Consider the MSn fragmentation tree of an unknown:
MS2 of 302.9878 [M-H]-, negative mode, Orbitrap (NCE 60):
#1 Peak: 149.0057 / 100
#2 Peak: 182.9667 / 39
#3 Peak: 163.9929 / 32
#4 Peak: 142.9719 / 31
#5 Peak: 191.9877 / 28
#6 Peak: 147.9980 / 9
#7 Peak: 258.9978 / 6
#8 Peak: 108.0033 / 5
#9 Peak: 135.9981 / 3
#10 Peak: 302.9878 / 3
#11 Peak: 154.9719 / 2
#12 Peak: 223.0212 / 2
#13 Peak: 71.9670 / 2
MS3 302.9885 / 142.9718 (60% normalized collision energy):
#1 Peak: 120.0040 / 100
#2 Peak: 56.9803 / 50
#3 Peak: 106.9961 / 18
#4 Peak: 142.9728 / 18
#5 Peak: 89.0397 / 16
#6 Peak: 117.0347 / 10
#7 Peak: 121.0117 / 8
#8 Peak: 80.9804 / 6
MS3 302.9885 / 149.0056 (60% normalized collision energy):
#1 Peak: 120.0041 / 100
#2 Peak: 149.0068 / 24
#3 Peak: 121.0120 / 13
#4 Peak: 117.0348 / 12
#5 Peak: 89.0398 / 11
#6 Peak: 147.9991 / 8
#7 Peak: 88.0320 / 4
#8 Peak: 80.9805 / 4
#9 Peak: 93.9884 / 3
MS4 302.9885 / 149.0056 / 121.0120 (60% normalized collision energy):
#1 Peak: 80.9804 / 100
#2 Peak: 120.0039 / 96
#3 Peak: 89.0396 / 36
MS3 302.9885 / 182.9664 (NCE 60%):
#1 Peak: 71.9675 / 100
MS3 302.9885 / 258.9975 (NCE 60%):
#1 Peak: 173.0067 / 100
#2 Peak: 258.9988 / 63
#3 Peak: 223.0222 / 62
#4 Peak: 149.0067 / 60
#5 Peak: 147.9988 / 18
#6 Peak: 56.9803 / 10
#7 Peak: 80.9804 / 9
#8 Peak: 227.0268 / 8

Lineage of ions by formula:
C15H8ClO3S-, minus C9H4O3 gives C6H4ClS-
C15H8ClO3S-, minus C7H3ClO2 gives C8H5OS-, minus CO gives C7H5S-
C15H8ClO3S-, minus CO2 gives C14H8ClOS-
{"formula": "C15H9ClO3S", "smiles": "O=c1oc2ccccc2c(O)c1Sc1ccc(Cl)cc1", "name": "3-[(4-chlorophenyl)sulfanyl]-4-hydroxy-2H-chromen-2-one"}
